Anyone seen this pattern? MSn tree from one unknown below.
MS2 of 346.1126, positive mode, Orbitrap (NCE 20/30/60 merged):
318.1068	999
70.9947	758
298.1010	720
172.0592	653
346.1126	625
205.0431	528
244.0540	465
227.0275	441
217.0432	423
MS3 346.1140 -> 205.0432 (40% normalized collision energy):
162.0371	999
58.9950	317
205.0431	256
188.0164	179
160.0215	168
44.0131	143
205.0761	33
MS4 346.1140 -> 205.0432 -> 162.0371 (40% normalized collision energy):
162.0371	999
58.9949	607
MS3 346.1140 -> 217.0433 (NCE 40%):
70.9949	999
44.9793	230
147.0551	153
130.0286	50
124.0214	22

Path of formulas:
C16H17FN5OS+ -(C6H8FN3)-> C10H9N2OS+ -(CHNO)-> C9H8NS+
So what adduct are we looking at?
[M+H]+
Formula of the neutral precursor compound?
C16H16FN5OS
Structure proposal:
C(N)(=O)c1cccc(-c2nc(-c3cn(CCCCF)nn3)cs2)c1
